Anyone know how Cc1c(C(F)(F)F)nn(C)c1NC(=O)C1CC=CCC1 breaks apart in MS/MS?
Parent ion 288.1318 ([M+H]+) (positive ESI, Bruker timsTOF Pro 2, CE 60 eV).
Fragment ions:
MZ 160.069; I 100
MZ 79.055; I 32
MZ 81.071; I 29
MZ 77.040; I 9
MZ 133.058; I 6
MZ 118.046; I 6
MZ 104.031; I 5
MZ 180.075; I 5
MZ 117.039; I 4
MZ 110.072; I 4
MZ 93.045; I 3
MZ 98.041; I 3
